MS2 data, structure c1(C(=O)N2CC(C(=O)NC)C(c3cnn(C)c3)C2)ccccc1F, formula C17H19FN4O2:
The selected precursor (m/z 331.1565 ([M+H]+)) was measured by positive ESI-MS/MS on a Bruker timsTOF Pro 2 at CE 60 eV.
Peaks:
|m/z|I [%]|Annotation|
|:---|:---|:---|
|123.024|100|C7H4FO+|
|95.029|83|C6H4F+|
|75.023|16|C6H3+|
|74.015|8||
CCS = 176.4
